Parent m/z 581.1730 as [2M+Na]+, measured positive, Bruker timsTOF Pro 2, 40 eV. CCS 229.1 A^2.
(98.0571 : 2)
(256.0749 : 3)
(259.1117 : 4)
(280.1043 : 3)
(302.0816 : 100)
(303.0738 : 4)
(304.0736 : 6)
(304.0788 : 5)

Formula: C14H17NO3S
Precursor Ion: C28H34N2NaO6S2+
Groups: carboxylic acid; amide; piperidine; thiophene
Smiles: Cc1cscc1C(=O)N1CC2CCC1C(C(=O)O)C2
